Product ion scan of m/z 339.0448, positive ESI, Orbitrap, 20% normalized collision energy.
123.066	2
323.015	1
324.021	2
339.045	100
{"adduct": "[M+H]+", "neutral_mass": "338.0378", "formula": "C13H15BrN4O2", "rdbe": "8", "smiles": "COc1cc(Cc2cnc(N)nc2N)cc(Br)c1OC"}
